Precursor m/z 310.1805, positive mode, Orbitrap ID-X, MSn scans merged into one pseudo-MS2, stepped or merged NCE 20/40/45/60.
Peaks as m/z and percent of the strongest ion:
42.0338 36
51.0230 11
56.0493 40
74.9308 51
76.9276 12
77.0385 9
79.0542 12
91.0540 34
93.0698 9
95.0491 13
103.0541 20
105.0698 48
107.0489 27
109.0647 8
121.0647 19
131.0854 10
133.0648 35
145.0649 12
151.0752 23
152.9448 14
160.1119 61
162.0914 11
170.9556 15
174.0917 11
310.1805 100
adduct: [M+H-H2O]+
fragments: 160.1119 C11H14N+, 133.0648 C9H9O+, 105.0698 C8H9+, 56.0493 C3H6N+, 42.0338 C2H4N+
formula: C20H25NO3
rdbe: 9
smiles: c1ccccc1C1(O)CCN(C(C)C(O)c2ccc(O)cc2)CC1
name: Traxoprodil
